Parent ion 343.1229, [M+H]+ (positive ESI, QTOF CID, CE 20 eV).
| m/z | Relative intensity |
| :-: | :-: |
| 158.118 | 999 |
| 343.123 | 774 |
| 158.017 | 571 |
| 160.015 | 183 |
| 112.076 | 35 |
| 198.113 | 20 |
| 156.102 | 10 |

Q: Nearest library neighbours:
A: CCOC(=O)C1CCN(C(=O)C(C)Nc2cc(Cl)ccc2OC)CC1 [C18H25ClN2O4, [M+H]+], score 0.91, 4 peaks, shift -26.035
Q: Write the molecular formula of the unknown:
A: C16H20ClFN2O3
Q: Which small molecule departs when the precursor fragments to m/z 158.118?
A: C8H5ClFNO
Q: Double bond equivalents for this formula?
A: 7
Q: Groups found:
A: ester, amide, aniline nitrogen, benzene ring, piperidine, aryl fluoride, aryl chloride
Q: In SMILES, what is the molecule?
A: C(=O)(CNc1c(F)cccc1Cl)N1CCC(C(=O)OCC)CC1
